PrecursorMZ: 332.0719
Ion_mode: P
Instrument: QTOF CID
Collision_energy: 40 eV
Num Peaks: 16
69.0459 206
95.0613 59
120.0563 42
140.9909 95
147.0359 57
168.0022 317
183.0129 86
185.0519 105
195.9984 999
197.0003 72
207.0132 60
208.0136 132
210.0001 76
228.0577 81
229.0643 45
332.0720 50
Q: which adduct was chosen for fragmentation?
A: [M+H]+
Q: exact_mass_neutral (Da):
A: 331.0636
Q: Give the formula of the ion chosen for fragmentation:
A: C15H12ClFN5O+
Q: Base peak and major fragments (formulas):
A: 168.0022 C8H4ClFN+; 69.0459 C3H5N2+
Q: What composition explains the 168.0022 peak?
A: C8H4ClFN+
Q: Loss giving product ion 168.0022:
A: C7H8N4O
Q: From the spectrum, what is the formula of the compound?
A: C15H11ClFN5O
Q: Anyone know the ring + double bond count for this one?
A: 12
Q: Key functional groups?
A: benzene ring, indole, imidazole, aryl fluoride, aryl chloride
Q: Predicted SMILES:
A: c12cc(F)ccc1[nH]c(-c1nc(C(C)n3ccnc3)no1)c2Cl
